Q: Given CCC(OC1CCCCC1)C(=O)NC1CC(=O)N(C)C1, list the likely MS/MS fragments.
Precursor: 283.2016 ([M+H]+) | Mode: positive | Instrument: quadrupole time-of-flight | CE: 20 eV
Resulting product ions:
* 283.2009	0.04 C15H27N2O3+
* 201.1237	0.80 C9H17N2O3+
* 115.0865	0.06 C5H11N2O+
* 98.0602	1.00 C5H8NO+
* 83.0856	0.08 C6H11+
